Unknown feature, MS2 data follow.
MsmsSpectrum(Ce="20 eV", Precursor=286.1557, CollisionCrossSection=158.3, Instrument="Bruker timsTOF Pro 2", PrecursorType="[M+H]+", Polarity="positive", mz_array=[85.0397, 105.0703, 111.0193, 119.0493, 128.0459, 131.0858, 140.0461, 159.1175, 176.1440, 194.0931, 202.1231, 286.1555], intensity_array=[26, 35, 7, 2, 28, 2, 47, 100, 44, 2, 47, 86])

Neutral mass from [M+H]+: 286.1557 - 1.0073 = 285.1484 Da.
10 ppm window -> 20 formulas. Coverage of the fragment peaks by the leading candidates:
C13H20FN3O3 -1.6 ppm, 86%
C7H21FN7O2P +2.1 ppm, 76%
C16H19N3O2 +2.4 ppm, 100%
C9H16FN9O +7.9 ppm, 75%
C13H23N3O2S -9.4 ppm, 86%
Formula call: C16H19N3O2 | +2.4 ppm | RDBE 9
Fragment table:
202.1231 C13H16NO+, loss of C3H4N2O
176.1440 C12H18N+, loss of C4H2N2O2
159.1175 C12H15+, loss of C4H5N3O2
140.0461 C5H6N3O2+, loss of C11H14
105.0703 C8H9+, loss of C8H11N3O2
Parts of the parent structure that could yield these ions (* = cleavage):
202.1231 *C(=O)N1CCCC1Cc1ccc(C)cc1
176.1440 *N1CCCC1Cc1ccc(C)cc1
159.1175 *CCCC(*)Cc1ccc(C)cc1
140.0461 *CN(*)C(=O)Nc1ccon1
Verdict: Cc1ccc(CC2CCCN2C(=O)Nc2ccon2)cc1 (formula C16H19N3O2).
